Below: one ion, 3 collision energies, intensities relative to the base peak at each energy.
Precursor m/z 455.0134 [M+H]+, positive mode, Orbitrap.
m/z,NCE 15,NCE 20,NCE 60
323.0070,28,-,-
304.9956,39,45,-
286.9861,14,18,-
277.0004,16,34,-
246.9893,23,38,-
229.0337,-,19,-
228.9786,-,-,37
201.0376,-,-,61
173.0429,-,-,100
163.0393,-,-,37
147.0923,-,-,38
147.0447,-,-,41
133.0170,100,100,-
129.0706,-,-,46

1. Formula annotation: C18H15ClN2O6S2
2. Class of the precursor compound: Organoheterocyclic compounds > Benzodioxoles
3. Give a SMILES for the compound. Cc1cc2c(cc1CC(=O)c1sccc1S(=O)(=O)Nc1onc(C)c1Cl)OCO2
4. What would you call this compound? Sitaxsentan
